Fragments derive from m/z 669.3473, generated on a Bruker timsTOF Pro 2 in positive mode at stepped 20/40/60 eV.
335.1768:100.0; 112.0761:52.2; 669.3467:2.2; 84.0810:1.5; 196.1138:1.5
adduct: [2M+H]+
formula: C18H23FN2O3
smiles: c1(F)cccc(C2OCCN(C(=O)C3CCCC(=O)N3C)C2C)c1
name: rac-6-[(2R,3R)-2-(3-fluorophenyl)-3-methylmorpholine-4-carbonyl]-1-methylpiperidin-2-one
